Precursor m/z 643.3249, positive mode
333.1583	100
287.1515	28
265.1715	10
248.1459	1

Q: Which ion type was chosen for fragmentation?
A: [2M+Na]+
Q: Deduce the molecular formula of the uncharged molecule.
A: C19H22N2O2
Q: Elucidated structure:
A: O=C(O)C1CC2CCCCC2N1Cc1cccc2cccnc12
Q: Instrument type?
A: Bruker timsTOF Pro 2
Q: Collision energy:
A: 60 eV
Q: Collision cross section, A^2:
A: 248.6
